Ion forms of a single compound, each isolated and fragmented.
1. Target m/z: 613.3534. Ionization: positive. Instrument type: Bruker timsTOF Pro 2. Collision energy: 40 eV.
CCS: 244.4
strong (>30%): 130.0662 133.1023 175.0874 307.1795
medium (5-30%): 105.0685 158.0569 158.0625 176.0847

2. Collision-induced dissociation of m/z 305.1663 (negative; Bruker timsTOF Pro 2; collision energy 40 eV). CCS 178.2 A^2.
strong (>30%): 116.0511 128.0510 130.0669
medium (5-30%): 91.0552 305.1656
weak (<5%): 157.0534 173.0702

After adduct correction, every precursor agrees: 306.1731 from 613.3534 as [2M+H]+, 306.1736 from 305.1663 as [M-H]-.
Formula	C20H22N2O
Fragments	from the [2M+H]+ precursor, 175.0874 C10H11N2O+; 158.0625 C10H8NO+; 133.1023 C10H13+; 130.0662 C9H8N+
Smiles	CCC(NC(=O)Cc1c[nH]c2ccccc12)c1ccc(C)cc1
